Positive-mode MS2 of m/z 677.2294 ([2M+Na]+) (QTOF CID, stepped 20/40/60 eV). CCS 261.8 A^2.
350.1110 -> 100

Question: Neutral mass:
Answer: 327.1195
Question: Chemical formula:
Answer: C15H16F3N3O2
